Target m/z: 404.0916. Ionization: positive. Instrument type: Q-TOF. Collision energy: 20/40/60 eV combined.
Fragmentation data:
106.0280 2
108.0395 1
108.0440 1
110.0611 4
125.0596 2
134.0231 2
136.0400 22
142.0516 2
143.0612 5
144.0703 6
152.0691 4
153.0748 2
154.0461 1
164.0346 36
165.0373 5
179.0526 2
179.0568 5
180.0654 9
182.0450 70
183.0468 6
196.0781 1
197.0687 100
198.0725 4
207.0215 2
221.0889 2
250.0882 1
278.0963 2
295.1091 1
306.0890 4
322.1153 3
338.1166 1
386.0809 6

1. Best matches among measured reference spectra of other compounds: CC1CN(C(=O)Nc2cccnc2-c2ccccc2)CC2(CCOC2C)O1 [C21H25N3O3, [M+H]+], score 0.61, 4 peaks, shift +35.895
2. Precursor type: [M+H]+
3. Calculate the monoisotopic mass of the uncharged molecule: 403.0838
4. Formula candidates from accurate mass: C18H17N3O6S (+1.3 ppm), C21H14ClN5O2 (+1.8 ppm), C19H10F5N5 (-3.3 ppm), C12H19ClF5NO6 (+5.5 ppm); 191 CHNOPSFCl formulas within 10 ppm
5. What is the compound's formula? C18H17N3O6S
6. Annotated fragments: 182.0450 C8H8NO4+; 164.0346 C8H6NO3+; 136.0400 C7H6NO2+
7. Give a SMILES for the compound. COc1cc(C(=O)O)cc(NS(=O)(=O)c2cnn(-c3ccccc3)c2)c1OC
